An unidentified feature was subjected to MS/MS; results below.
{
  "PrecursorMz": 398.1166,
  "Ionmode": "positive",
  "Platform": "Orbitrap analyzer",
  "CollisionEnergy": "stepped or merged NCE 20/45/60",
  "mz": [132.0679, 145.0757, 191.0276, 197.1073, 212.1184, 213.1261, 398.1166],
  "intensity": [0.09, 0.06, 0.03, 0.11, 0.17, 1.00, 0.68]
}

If [M+H]+ is correct, the neutral compound is 398.1166 - 1.0073 = 397.1093 Da.
Taking C20H19N3O4S from the 83 candidates at 5 ppm (-0.8 ppm error, RDBE 13).
Fragment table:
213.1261 C13H15N3+, loss of C7H5O4S
212.1184 C13H14N3+, loss of C7H6O4S
197.1073 C13H13N2+, loss of C7H7NO4S
Give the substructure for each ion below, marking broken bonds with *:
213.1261 *Nc1ccccc1-c1cn2c(n1)CCCC2
212.1184 *Nc1ccccc1-c1cn2c(n1)CCCC2
197.1073 *c1ccccc1-c1cn2c(n1)CCCC2
Structure: O=S(=O)(Nc1ccccc1-c1cn2c(n1)CCCC2)c1ccc2c(c1)OCO2 (C20H19N3O4S).
